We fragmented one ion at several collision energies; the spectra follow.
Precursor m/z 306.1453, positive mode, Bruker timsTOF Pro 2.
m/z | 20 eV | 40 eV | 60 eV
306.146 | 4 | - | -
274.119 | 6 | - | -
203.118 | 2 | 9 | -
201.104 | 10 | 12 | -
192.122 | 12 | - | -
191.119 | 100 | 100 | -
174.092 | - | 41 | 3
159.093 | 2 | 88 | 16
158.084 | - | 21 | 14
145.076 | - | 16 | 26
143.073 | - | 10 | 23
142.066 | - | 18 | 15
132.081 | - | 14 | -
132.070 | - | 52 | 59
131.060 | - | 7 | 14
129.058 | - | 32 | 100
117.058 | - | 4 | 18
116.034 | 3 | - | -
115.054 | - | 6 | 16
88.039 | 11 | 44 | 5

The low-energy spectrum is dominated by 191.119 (C11H15N2O+), the high-energy spectrum by 129.058 (C9H7N+).
adduct	[M+H]+
fragments	201.104 C12H13N2O+, 191.119 C11H15N2O+, 174.092 C11H12NO+, 159.093 C10H11N2+, 158.084 C10H10N2+, 145.076 C9H9N2+, 143.073 C10H9N+, 142.066 C10H8N+
formula	C15H19N3O4
smiles	O=C(CNC(=O)OC)Nc1ccc2c(ccn2CCOC)c1
